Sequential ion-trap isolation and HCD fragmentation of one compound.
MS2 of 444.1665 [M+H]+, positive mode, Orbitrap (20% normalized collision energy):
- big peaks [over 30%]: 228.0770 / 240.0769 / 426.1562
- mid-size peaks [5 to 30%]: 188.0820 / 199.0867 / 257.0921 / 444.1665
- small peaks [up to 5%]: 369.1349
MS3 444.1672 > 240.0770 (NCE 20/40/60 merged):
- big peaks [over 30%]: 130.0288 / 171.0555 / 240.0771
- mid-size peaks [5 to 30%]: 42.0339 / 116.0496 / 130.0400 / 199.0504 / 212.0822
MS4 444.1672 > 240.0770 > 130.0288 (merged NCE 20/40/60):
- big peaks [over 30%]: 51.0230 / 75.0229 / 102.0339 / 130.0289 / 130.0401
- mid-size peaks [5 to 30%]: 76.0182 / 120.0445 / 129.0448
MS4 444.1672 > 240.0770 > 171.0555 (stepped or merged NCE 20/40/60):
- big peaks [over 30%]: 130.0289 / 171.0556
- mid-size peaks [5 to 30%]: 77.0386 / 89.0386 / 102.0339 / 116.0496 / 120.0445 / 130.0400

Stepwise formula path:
C24H22N5O4+ -(C11H12N2O2)-> C13H10N3O2+ -(C5H6N2O)-> C8H4NO+
C24H22N5O4+ -(C11H12N2O2)-> C13H10N3O2+ -(C3H3NO)-> C10H7N2O+
Q: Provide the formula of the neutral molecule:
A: C24H21N5O4
Q: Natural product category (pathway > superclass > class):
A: Alkaloids / Anthranilic acid alkaloids / Quinazoline alkaloids
Q: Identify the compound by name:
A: Cottoquinazoline F
Q: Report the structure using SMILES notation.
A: CC1NC2N(C1=O)c1ccccc1C21CC2C(=O)N(C)C(O1)c1nc3ccccc3c(=O)n12
